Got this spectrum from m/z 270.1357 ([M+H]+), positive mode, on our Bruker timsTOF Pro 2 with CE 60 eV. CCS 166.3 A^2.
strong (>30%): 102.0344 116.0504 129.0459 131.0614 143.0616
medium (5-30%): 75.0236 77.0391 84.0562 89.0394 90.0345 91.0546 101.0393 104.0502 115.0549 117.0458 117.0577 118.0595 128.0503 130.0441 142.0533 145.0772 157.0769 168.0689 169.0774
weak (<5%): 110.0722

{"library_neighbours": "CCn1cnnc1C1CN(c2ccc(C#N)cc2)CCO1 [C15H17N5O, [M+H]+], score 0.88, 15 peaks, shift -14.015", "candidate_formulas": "C6H17ClFN9 (+1.8 ppm), C14H15N5O (+2.8 ppm), C13H19NO5 (+7.8 ppm); 16 CHNOPSFCl formulas within 10 ppm", "formula": "C14H15N5O", "fragments": "143.0616 C9H7N2+; 131.0614 C8H7N2+; 102.0344 C7H4N+", "diagnostic_ions": "77.0391 = phenyl", "smiles": "Cn1cnnc1C1CN(c2ccc(C#N)cc2)CCO1"}
